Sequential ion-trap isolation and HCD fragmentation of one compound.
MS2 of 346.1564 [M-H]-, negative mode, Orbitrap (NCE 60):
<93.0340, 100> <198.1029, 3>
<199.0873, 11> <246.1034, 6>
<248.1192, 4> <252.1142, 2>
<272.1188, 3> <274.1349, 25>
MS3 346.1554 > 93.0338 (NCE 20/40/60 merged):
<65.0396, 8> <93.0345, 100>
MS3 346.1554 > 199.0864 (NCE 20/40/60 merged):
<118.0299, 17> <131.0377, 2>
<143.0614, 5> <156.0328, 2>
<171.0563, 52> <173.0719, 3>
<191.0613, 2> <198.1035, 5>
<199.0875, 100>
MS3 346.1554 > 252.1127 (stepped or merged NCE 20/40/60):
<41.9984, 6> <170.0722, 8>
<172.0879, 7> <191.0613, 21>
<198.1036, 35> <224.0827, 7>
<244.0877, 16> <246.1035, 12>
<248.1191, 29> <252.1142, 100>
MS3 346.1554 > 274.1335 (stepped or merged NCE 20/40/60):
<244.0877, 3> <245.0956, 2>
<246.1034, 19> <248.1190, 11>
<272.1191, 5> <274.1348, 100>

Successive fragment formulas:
C21H20N3O2- -(C15H15N3O)-> C6H5O-
C21H20N3O2- -(C6H6O)-> C15H14N3O-
C21H20N3O2- -(C3H4O2)-> C18H16N3-
{"formula": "C21H21N3O2", "smiles": "CC(Oc1ccccc1)C(=O)Nc1cccc(-c2cnc3n2CCC3)c1"}
